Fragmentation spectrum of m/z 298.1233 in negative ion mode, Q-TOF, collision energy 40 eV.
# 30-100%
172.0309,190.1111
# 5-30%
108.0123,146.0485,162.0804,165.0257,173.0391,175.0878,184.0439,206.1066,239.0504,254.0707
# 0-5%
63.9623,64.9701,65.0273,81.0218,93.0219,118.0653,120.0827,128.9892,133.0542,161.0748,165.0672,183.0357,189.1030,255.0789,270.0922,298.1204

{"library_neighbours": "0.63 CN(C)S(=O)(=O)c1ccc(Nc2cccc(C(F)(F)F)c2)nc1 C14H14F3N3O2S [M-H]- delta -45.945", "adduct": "[M-H]-", "candidate_formulas": "C13H21N3O3S (+0.7 ppm), C16H17F4N (+2.9 ppm), C15H22ClNO3 (+5.9 ppm), C11H20F3N3OS (+8.9 ppm); 32 CHNOPSFCl formulas within 10 ppm", "formula": "C13H21N3O3S", "fragments": "254.0707 C11H14N2O3S-, 239.0504 C10H11N2O3S-, 190.1111 C11H14N2O-, 175.0878 C10H11N2O-, 173.0391 C6H9N2O2S-, 172.0309 C6H8N2O2S-, 162.0804 C9H10N2O-, 108.0123 C2H6NO2S-", "smiles": "C=C(C)CN(CC)C(=O)c1cc(S(=O)(=O)N(C)C)c[nH]1"}
